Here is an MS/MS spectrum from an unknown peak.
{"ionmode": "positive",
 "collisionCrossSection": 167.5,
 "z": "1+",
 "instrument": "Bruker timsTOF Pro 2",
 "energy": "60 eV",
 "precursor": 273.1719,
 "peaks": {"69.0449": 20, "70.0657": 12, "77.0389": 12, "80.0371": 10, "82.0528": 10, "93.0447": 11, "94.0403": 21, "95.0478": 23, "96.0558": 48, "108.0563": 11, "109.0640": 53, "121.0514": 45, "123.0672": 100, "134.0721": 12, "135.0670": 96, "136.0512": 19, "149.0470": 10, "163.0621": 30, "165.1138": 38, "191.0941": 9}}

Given [M+H]+, one obtains M = 273.1719 - 1.0073 = 272.1646 Da.
Taking C15H20N4O from the 11 candidates at 10 ppm (+3.4 ppm error, RDBE 8).
The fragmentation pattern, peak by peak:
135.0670 C6H7N4+, loss of C9H14O
123.0672 C5H7N4+, loss of C10H14O
121.0514 C5H5N4+, loss of C10H16O
109.0640 C7H9O+, loss of C8H12N4
96.0558 C4H6N3+, loss of C11H15NO
Cleaved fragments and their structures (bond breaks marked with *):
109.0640 *C(=O)CCCCC#C
96.0558 *Nc1cncnc1*
Best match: C#CCCCCC(=O)Nc1cncnc1N1CCCC1 [C15H20N4O]
